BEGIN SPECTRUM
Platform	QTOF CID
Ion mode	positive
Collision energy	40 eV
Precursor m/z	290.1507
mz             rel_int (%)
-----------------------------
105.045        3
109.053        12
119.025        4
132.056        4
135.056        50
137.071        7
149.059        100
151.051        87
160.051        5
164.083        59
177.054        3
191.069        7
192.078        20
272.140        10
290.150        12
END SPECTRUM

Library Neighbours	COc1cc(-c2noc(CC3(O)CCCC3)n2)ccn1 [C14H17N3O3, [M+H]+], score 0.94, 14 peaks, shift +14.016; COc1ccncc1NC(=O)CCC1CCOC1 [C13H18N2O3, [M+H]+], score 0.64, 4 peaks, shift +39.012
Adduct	[M+H]+
Candidate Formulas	C8H19N9OS (+0.3 ppm), C15H19N3O3 (+2.7 ppm), C14H24ClNO3 (-3.6 ppm), C9H20N7O2P (+6.3 ppm); 20 CHNOPSFCl formulas within 10 ppm
Formula	C15H19N3O3
Smiles	COc1cc(-c2noc(CC3(O)CCCCC3)n2)ccn1
